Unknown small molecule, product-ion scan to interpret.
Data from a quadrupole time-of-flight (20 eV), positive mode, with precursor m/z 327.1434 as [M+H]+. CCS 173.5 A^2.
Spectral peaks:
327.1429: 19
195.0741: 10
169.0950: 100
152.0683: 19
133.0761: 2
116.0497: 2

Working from [M+H]+: M = 327.1434 - 1.0073 = 326.1361 Da.
46 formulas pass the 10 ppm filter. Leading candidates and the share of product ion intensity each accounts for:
C15H17F3N4O +2.1 ppm, 100%
C13H14N10O +2.8 ppm, 100%
C12H18N6O5 +6.9 ppm, 100%
C15H17F3N4O and C13H14N10O explain the fragments about equally well. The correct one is C15H17F3N4O (+2.1 ppm, RDBE 8).
Given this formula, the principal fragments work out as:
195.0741 C7H10F3N2O+, loss of C8H8N2
169.0950 C6H12F3N2+, loss of C9H6N2O
152.0683 C6H9F3N+, loss of C9H9N3O
These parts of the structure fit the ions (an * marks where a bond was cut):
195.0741 *C(=O)NC1CCN(CC(F)(F)F)C1
169.0950 *NC1CCN(CC(F)(F)F)C1
152.0683 *C1CCN(CC(F)(F)F)C1
Formula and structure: C15H17F3N4O; N#Cc1cccc(CNC(=O)NC2CCN(CC(F)(F)F)C2)c1
